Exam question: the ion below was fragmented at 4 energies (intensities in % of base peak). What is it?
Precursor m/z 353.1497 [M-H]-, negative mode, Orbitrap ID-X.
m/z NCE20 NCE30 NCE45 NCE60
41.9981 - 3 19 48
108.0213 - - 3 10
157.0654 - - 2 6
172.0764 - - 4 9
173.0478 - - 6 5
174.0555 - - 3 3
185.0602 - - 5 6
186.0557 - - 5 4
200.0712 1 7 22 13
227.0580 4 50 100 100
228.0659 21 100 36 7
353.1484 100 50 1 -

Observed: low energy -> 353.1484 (C20H21N2O4-) base peak; high energy -> 227.0580 (C13H9NO3-) base peak.
Assigned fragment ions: 228.0659 C13H10NO3-, 227.0580 C13H9NO3-, 200.0712 C12H10NO2-, 41.9981 CNO-. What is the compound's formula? C20H22N2O4. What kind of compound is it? Biphenyls and derivatives. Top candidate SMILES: c1cc(OC(=O)NC2CCCCC2)cc(-c2cccc(C(N)=O)c2)c1O.
